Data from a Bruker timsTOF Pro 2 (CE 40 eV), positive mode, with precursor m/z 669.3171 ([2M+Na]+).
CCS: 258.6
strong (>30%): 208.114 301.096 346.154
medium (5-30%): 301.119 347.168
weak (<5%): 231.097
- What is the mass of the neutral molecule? 323.1645
- Formula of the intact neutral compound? C16H22FN3O3
- Major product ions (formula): 346.154 C16H22FN3NaO3+; 301.096 C14H15FN2NaO3+
- What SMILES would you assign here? CCNC(=O)NC(=O)C(C)N1CCOC(c2cccc(F)c2)C1
